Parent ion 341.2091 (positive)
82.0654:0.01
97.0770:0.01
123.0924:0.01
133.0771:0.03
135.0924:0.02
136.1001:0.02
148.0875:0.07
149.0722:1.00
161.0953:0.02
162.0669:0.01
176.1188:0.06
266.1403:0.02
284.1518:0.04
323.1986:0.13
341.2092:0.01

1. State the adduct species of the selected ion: [M+H]+
2. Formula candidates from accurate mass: C15H33FN2OS2 (0.0 ppm), C10H26ClFN10 (+1.1 ppm), C15H25FN6O2 (-1.4 ppm), C18H24N6O (+2.0 ppm), C20H33ClS (+7.9 ppm); 34 CHNOPSFCl formulas within 10 ppm
3. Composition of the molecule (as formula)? C18H24N6O
4. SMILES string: CN1CCN(c2ccc(NC(=O)c3cc(C4CC4)n(C)n3)nc2)CC1
5. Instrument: Bruker timsTOF Pro 2
6. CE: 40 eV
7. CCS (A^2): 194.9
